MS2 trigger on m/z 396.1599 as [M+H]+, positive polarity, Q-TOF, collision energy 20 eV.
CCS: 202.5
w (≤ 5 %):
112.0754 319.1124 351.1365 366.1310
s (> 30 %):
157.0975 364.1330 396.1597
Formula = C18H25N3O5S
Smiles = COC(=O)c1c(NC(=O)CN2CCC(O)(C(N)=O)CC2)sc2c1CCCC2
